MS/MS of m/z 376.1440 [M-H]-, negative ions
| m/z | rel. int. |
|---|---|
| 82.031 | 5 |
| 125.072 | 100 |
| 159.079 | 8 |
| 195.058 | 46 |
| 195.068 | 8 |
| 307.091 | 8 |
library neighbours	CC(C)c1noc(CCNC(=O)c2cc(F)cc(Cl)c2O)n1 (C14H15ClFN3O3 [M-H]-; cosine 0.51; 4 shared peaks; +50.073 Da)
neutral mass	377.1506
candidate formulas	C19H24ClN3O3 (+1.7 ppm), C16H28Cl2F3NO (+3.4 ppm), C15H20ClN9O (+8.9 ppm), C24H24ClNO (-8.9 ppm), C17H23F4N3S (-9.6 ppm); 95 CHNOPSFCl formulas within 10 ppm
formula	C19H24ClN3O3
precursor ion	C19H23ClN3O3-
fragments	195.068 C10H12ClN2-, 195.058 C11H12ClO-, 125.072 C6H9N2O-, 82.031 C4H4NO-
smiles	O=C(NCC1(c2cccc(Cl)c2)CCOCC1)N1CC(=O)N(C2CC2)C1
instrument	Bruker timsTOF Pro 2
collision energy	40 eV
ccs	193.8
